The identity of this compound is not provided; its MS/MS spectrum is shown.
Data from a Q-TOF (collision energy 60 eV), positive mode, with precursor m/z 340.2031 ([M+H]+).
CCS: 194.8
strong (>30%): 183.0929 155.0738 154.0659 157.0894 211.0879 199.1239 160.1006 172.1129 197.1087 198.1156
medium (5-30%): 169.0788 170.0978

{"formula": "C20H25N3O2", "rdbe": "10", "name": "1-{5-[4-(dimethylamino)phenyl]pyridine-3-carbonyl}-4-methylpiperidin-4-ol", "smiles": "CN(C)c1ccc(-c2cncc(C(=O)N3CCC(C)(O)CC3)c2)cc1"}
